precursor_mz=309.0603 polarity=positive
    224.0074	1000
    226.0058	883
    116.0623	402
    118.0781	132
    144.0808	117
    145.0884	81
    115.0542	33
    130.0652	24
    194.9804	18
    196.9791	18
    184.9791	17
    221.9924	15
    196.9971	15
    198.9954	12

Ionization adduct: [M+H]+
Chemical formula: C14H17BrN2O
Proposed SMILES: O=C(CN1CCc2c(Br)cccc2C1)NC1CC1
Molecule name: 2-(5-bromo-1,2,3,4-tetrahydroisoquinolin-2-yl)-N-cyclopropylacetamide
Instrument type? Bruker timsTOF Pro 2
Which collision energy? 40 eV
Collision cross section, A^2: 164.9
